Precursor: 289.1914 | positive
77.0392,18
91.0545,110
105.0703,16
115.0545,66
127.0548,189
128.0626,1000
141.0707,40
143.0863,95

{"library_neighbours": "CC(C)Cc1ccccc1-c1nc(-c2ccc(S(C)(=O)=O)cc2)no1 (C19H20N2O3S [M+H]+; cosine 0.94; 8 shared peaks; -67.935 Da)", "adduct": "[M+H]+", "formula": "C17H24N2O2", "diagnostic_ions": "91.0545 = benzyl/tropylium", "smiles": "CC(C)Cc1ccccc1C(=O)NCC(=O)NCC1CC1", "instrument": "Bruker timsTOF Pro 2", "collision_energy": "60 eV", "ccs": "174.9"}
